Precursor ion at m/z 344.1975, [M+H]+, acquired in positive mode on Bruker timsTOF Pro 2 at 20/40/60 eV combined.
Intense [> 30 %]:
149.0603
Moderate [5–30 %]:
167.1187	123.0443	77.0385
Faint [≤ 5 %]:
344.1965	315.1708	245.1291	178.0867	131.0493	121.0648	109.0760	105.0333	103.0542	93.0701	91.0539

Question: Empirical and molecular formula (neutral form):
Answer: C19H25N3O3
Question: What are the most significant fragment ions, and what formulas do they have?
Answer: 167.1187 C9H15N2O+; 149.0603 C9H9O2+; 123.0443 C7H7O2+
Question: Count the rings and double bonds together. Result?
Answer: 9
Question: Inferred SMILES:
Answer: CCn1cc(C2OCCC2CNCc2ccc3c(c2)OCCO3)cn1
